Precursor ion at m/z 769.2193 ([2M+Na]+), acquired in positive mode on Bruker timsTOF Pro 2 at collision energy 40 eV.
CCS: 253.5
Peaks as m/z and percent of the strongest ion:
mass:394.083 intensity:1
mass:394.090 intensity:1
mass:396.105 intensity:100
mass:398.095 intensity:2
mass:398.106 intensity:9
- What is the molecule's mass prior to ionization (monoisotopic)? 373.1148
- Molecular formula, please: C20H20FNO3S
